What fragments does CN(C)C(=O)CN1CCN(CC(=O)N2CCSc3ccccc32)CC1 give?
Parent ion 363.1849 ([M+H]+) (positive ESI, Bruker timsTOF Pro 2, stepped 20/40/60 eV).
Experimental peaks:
363.186	100	C18H27N4O2S+
111.093	63	C6H11N2+
98.085	52	C5H10N2+
184.145	40	C9H18N3O+
190.033	23	C10H8NOS+
290.133	16	C15H20N3OS+
97.077	13	C5H9N2+
83.061	8	C4H7N2+
